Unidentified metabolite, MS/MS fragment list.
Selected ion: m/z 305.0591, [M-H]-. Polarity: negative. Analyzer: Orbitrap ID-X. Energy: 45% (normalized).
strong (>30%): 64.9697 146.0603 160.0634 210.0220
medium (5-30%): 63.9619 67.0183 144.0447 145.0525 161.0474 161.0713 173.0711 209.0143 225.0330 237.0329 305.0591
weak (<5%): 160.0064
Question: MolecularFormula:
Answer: C14H14N2O4S
Question: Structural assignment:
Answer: C(NS(=O)(=O)c1ccc2c(c1)CCC(=O)N2)c1ccco1
